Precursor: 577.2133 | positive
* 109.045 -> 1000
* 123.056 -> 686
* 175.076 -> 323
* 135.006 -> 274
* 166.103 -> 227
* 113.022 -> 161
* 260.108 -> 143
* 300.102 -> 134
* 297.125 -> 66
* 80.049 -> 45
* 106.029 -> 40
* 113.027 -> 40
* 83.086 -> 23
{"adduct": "[2M+Na]+", "formula": "C15H16FNO3", "fragments": "260.108 C15H15FNO2+, 109.045 C7H6F+, 106.029 C6H4NO+, 80.049 C5H6N+", "rdbe": "8", "name": "2-{cyclopropyl[(3-fluorophenyl)methyl]carbamoyl}cyclopropane-1-carboxylic acid", "smiles": "O=C(O)C1CC1C(=O)N(Cc1cccc(F)c1)C1CC1", "instrument": "Bruker timsTOF Pro 2", "collision_energy": "60 eV", "ccs": "223.5"}
